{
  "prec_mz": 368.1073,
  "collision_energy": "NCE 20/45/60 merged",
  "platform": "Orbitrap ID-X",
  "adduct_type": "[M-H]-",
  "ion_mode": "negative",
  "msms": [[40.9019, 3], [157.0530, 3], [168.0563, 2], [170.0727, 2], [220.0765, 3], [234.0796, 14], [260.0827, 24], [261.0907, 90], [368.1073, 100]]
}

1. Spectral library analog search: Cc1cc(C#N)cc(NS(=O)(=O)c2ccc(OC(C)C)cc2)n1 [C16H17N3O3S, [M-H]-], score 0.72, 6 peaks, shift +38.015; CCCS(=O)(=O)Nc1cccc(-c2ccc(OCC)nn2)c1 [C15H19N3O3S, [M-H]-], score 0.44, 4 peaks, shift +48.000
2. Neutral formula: C19H19N3O3S
3. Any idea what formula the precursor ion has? C19H18N3O3S-
4. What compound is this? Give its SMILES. n1c(NS(=O)(=O)c2ccc(OCCC)cc2)cccc1-c1cccnc1
